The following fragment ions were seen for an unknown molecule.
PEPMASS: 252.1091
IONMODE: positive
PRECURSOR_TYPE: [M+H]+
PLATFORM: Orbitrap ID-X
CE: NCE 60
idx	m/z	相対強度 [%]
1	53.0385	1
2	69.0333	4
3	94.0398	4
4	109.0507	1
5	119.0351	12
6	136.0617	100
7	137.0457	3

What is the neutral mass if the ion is [M+H]+? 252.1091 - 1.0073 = 251.1018 Da.
Accurate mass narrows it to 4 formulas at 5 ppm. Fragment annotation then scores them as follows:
C10H13N5O3 -0.1 ppm, 100%
C8H15F2N5S +0.8 ppm, 5%
C10H21NO2S2 +1.8 ppm, 6%
For C10H13N5O3, m/z 136.0617 corresponds to C5H6N5+; C10H21NO2S2 offers no such fragment.
Note: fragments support C10H13N5O3 best. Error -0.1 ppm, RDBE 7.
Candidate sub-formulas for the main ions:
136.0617 C5H6N5+, loss of C5H8O3; protonated adenine
119.0351 C5H3N4+, loss of C5H11NO3
69.0333 C4H5O+, loss of C6H9N5O2
Fragment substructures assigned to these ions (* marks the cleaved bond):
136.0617 *n1cnc2c(N)ncnc21
119.0351 *c1ncnc2c1ncn2*
To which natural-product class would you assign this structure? Carbohydrates; Nucleosides; Purine nucleos(t)ides
What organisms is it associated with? Cordyceps militaris, Ophiocordyceps sinensis, Aspergillus nidulans
The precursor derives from Cordycepin (C10H13N5O3), SMILES Nc1ncnc2c1ncn2C1OC(CO)CC1O.
